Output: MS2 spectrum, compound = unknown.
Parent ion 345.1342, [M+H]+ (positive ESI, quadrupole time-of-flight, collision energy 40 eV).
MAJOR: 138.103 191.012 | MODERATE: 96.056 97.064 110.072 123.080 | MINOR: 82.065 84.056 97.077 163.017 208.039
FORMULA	C15H16F4N4O
SMILES	Cc1nnc(C(NC(=O)c2cccc(C(F)(F)F)c2F)C(C)C)[nH]1
